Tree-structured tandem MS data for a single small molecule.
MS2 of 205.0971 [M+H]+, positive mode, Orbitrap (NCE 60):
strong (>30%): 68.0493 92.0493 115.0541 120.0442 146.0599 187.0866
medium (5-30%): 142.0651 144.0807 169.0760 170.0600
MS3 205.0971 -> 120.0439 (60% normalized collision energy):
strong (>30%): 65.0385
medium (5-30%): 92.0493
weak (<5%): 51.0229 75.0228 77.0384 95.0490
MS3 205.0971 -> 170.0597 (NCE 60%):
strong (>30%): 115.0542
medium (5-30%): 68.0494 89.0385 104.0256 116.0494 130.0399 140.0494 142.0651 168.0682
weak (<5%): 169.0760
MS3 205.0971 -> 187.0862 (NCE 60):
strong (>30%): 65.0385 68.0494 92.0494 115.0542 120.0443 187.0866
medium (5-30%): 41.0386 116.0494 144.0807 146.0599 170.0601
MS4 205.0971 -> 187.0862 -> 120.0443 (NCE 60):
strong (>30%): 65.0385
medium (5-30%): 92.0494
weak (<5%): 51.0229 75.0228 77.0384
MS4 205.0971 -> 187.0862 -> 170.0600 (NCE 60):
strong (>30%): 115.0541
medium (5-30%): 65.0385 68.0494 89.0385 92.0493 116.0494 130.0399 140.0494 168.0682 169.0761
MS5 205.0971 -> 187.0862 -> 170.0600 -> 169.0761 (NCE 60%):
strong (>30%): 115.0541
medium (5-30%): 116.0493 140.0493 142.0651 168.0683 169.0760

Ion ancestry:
C11H13N2O2+ -(H5NO)-> C11H8NO+
C11H13N2O2+ -(H2O)-> C11H11N2O+ -(H3N)-> C11H8NO+
- Proposed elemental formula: C11H12N2O2
- From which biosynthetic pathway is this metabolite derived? Alkaloids; Anthranilic acid alkaloids; Quinazoline alkaloids
- Best-matching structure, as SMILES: OCCCc1nc(O)c2ccccc2n1
- So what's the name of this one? Pegamine
